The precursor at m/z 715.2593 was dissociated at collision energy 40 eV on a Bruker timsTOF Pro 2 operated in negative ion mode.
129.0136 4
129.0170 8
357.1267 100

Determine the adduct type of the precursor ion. [2M-H]-
Neutral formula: C16H20F2N2O5
Best-matching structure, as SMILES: CN(CC(=O)O)CC1CN(C(=O)COc2ccc(F)cc2F)CCO1
